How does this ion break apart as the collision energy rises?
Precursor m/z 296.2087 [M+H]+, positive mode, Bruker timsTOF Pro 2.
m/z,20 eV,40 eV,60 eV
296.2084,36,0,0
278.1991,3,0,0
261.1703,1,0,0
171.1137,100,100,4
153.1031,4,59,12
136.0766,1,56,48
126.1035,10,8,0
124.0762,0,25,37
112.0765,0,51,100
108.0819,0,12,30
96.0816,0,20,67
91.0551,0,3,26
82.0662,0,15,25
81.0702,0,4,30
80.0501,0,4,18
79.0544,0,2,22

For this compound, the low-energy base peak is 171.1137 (C8H15N2O2+) and the high-energy base peak is 112.0765 (C6H10NO+).
- Peak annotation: 171.1137 C8H15N2O2+, 153.1031 C8H13N2O+, 136.0766 C8H10NO+, 124.0762 C7H10NO+, 112.0765 C6H10NO+, 108.0819 C7H10N+, 96.0816 C6H10N+, 82.0662 C5H8N+
- Anyone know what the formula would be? C14H25N5O2
- Report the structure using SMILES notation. C(C(N)=O)C1(O)CCCN(Cc2nnc(C)n2CCC)C1
